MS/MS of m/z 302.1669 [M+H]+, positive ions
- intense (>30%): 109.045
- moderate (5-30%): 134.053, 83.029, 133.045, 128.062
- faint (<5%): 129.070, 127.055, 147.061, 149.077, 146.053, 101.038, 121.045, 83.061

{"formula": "C17H20FN3O", "fragments": "134.053 C9H7F+, 133.045 C9H6F+, 129.070 C10H9+, 127.055 C10H7+, 109.045 C7H6F+", "rdbe": "9", "smiles": "Cc1cnn(CCC(=O)NC(c2ccc(F)cc2)C2CC2)c1", "name": "N-[cyclopropyl(4-fluorophenyl)methyl]-3-(4-methyl-1H-pyrazol-1-yl)propanamide", "instrument": "Bruker timsTOF Pro 2", "collision_energy": "60 eV", "ccs": "176.8"}
